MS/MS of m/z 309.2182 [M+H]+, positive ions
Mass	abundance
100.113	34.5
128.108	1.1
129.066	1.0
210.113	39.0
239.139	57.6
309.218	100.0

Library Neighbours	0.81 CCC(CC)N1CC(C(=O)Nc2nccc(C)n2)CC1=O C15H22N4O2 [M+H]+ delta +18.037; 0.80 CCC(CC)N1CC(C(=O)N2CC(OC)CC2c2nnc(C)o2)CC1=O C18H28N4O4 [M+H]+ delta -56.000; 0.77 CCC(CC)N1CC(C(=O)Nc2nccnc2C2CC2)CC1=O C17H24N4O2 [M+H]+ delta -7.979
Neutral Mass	308.2100
Formula	C17H28N2O3
Fragments	239.139 C12H19N2O3+; 210.113 C11H16NO3+; 100.113 C6H14N+
Groups	amide; lactam; alcohol; piperidine; pyrrolidine
Smiles	CCC(CC)N1CC(C(=O)N2C3CCC2CC(O)C3)CC1=O
Instrument	Bruker timsTOF Pro 2
Collision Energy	20 eV
Ccs	177.3
